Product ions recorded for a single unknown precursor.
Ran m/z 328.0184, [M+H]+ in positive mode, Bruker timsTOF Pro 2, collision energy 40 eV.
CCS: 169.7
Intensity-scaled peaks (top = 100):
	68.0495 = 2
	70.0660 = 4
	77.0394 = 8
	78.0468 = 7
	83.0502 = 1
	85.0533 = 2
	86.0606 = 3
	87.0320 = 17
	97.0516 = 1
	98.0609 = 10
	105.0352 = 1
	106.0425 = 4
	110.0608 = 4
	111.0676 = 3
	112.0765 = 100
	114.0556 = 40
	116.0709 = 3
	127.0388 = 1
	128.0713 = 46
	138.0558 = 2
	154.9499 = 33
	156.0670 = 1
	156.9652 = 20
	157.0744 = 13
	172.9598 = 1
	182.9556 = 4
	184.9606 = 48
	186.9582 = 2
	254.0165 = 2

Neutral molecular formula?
C13H14BrNO4
Structure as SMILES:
O=C(O)C1CCN(C(=O)COc2ccc(Br)cc2)C1
